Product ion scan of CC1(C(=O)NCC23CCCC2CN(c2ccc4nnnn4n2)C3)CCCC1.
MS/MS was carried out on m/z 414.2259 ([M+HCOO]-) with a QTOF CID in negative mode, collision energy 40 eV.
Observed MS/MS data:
<5%: [312.209; 146.096 [C10H12N-]]
5-30%: [285.198; 91.030; 188.096 [C9H10N5-]; 173.108 [C11H13N2-]]
>30%: [368.220 [C19H26N7O-]; 126.092 [C7H12NO-]]
Collision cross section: 200.7
